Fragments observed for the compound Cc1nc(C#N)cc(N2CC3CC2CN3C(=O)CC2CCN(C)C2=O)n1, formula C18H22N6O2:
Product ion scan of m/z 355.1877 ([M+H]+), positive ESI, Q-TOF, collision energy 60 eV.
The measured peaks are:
strong (>30%): 84.082 [C5H10N+] 112.076 [C6H10NO+] 122.061 [C7H8NO+] 140.071 [C7H10NO2+]
medium (5-30%): 82.066 [C5H8N+] 94.066 [C6H8N+] 96.046 [C5H6NO+] 199.100
weak (<5%): 80.051 [C5H6N+] 98.061 [C5H8NO+] 118.040 [C6H4N3+] 135.066 [C6H7N4+] 158.072 [C9H8N3+] 159.066 [C8H7N4+] 216.126 [C11H14N5+]
CCS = 194.2
